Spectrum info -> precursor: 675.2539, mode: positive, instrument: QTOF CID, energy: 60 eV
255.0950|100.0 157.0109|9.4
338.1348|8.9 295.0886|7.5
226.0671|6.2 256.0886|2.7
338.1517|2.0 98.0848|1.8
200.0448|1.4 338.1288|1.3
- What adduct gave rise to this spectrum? [2M+H]+
- Which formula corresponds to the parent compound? C16H17F2N3O3
- Fragment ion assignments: 295.0886 C14H13F2N2O3+, 226.0671 C11H10F2NO2+
- Present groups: amide, phenol, tertiary amine, benzene ring, piperazine, aryl fluoride
- Compound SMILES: Cc1cc(CN2CCN(C(=O)c3c(F)ccc(O)c3F)CC2)on1
